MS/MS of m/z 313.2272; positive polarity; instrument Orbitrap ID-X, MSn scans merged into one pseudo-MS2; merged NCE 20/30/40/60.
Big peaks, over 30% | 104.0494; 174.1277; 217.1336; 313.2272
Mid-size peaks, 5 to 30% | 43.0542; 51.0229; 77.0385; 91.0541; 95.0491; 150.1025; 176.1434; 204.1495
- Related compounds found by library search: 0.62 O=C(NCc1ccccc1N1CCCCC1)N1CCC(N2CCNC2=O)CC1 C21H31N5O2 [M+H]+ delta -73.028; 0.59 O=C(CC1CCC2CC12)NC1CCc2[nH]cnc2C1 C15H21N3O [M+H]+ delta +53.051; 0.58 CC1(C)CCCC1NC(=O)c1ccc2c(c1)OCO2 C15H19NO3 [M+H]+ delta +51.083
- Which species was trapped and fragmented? [M+H]+
- Which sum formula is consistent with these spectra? C20H28N2O
- Do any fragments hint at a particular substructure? 77.0385 = phenyl
- What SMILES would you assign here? CCCCCC(=NNC(=O)C1C2CCCCC21)c1ccccc1
